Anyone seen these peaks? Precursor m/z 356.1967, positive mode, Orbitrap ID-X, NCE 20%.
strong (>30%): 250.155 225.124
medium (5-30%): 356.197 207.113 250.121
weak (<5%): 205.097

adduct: [M+H]+
formula: C20H25N3O3
groups: amide, benzene ring, pyrazole
smiles: CCn1nc(C(=O)N2CCOc3ccccc3C2)c2c1C(C)OC(C)C2
